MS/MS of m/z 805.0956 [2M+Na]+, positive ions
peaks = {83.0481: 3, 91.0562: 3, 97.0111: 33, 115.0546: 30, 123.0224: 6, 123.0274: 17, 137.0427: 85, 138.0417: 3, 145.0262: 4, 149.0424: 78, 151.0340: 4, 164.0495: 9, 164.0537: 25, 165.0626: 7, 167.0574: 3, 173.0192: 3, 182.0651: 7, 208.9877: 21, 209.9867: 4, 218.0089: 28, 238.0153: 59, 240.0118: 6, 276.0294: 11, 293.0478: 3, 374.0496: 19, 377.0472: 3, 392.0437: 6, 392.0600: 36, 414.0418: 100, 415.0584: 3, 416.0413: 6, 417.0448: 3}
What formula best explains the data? C16H16F3NO3S2
Proposed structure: O=S(=O)(c1ccccc1C(F)(F)F)N1CC(CO)C(c2ccsc2)C1
Which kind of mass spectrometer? Bruker timsTOF Pro 2
Which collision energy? 60 eV
CCS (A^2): 266.3
